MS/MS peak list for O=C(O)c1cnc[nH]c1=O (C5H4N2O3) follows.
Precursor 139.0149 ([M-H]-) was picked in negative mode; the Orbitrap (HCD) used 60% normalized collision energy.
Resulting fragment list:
95.0245:100[C4H3N2O-] 41.9981:21[CNO-] 41.0028:66
